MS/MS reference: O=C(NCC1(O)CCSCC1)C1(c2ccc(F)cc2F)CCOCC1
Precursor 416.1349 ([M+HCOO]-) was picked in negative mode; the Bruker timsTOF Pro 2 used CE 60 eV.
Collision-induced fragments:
69.035:45 [C4H5O-]; 162.034:67; 175.043:52; 176.051:212 [C10H7FNO-]; 190.066:70; 220.078:999 [C12H11FNO2-]; 221.086:35; 234.093:30 [C13H13FNO2-]
Ion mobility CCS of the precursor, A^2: 189.2
